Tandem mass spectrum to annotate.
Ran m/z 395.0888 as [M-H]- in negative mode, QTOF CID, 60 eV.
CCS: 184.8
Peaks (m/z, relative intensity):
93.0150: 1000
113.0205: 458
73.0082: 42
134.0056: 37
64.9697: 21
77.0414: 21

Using [M-H]-, the arithmetic 395.0888 + 1.0073 gives 396.0961 Da for M.
206 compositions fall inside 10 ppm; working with C18H18F2N2O4S (+1.4 ppm; RDBE 10).
Can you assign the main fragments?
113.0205 C6H3F2-, loss of C12H14N2O4S
93.0150 C6H2F-, loss of C12H15FN2O4S
73.0082 C6H-, loss of C12H16F2N2O4S
Substructures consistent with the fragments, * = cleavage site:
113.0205 *c1cc(F)ccc1F
73.0082 *c1ccccc1*
Match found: C18H18F2N2O4S / O=C(NCc1ccccc1S(=O)(=O)N1CCOCC1)c1cc(F)ccc1F
